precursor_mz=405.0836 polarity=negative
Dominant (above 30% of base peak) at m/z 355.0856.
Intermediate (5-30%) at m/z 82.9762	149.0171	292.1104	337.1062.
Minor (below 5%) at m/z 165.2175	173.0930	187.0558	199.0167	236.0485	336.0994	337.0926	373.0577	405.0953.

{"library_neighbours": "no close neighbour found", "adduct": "[M-H]-", "neutral_mass": "406.0911", "candidate_formulas": "C18H16F2N4O3S (-0.6 ppm), C12H19Cl2F3N6O2 (+2.5 ppm), C20H17ClF2N2O3 (+3.2 ppm), C13H20F2O12 (-3.5 ppm); 228 CHNOPSFCl formulas within 10 ppm", "formula": "C18H16F2N4O3S", "fragments": "355.0856 C17H15N4O3S-; 82.9762 CHF2S-", "smiles": "COC(=O)C(NC(=O)Cn1c(SC(F)F)nc2ccccc21)c1ccccn1", "instrument": "Bruker timsTOF Pro 2", "collision_energy": "20 eV", "ccs": "200.8"}
